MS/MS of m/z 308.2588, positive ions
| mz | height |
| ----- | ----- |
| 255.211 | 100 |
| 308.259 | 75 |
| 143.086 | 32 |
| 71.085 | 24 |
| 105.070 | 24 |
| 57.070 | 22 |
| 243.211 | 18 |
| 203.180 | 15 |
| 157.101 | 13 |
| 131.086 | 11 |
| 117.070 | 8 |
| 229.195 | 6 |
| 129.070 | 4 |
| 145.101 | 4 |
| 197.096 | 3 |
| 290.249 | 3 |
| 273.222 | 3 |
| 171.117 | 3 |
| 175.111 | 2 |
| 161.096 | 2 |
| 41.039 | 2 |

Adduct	[M+H]+
Neutral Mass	307.2511
Formula	C19H33NO2
Fragments	255.211 C19H27+; 143.086 C11H11+; 105.070 C8H9+; 71.085 C5H11+; 57.070 C4H9+
Rdbe	4
Class	Amines
Smiles	C(O)C(N)(CO)CCc1ccc(CCCCCCCC)cc1
Name	Fingolimod
Instrument	Orbitrap ID-X
Collision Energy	20% (normalized)
